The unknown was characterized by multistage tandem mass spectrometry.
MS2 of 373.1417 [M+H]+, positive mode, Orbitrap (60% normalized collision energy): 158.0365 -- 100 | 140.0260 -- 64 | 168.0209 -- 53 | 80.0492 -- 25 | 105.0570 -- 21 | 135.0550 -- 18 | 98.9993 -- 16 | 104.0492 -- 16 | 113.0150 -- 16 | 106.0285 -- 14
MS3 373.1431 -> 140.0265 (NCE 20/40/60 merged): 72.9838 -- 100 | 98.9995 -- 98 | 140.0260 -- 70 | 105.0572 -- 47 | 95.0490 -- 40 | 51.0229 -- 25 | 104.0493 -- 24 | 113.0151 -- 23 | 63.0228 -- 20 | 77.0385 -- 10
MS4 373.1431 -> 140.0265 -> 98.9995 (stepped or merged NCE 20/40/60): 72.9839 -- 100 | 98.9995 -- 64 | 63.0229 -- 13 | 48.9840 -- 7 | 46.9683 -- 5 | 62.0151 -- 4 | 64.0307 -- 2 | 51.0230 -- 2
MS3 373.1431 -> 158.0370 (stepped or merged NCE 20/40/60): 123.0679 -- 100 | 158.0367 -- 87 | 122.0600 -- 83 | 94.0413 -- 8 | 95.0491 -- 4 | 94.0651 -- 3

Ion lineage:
C19H22ClN4O2+ -(C12H15N3O2)-> C7H7ClN+ -(C2H3N)-> C5H4Cl+
FORMULA: C19H21ClN4O2
SMILES: CNc1ccc(Cl)c(C(=O)NC2CCN(C(=O)c3ccncc3)CC2)c1
